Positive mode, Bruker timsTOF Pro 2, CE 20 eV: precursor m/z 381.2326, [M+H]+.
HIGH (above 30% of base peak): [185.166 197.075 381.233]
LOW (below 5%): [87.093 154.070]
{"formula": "C19H32N4O2S", "rdbe": "6", "groups": "tertiary amine; urea; thiazole", "smiles": "CCc1nc(CCNC(=O)N2CCN(C)C3(CCOCC3)CC2)sc1C"}
